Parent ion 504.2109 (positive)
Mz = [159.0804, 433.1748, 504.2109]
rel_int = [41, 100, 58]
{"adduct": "[M+H]+", "formula": "C26H28F3N3O4", "rdbe": "13", "groups": "carboxylic acid; amide; benzene ring; pyrazole; trifluoromethyl", "smiles": "CCCC(Oc1cc(C)c(-n2cc(C(F)(F)F)cn2)c(C)c1)c1ccc(C(=O)NCCC(=O)O)cc1", "name": "glucagon receptor antagonists-4", "instrument": "Orbitrap ID-X", "collision_energy": "20% (normalized)"}
